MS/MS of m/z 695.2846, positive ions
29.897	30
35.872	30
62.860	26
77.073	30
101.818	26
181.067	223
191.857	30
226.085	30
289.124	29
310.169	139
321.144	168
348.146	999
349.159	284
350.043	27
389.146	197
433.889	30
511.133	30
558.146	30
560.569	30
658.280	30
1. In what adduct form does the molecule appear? [2M+H]+
2. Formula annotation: C19H17N5O2
3. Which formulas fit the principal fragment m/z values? 348.146 C19H18N5O2+
4. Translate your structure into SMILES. NC(=O)c1cn(C2CN(C(=O)c3ccccc3-c3ccccc3)C2)nn1
5. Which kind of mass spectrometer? Bruker timsTOF Pro 2
6. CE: stepped 20/40/60 eV
7. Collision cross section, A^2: 256.1
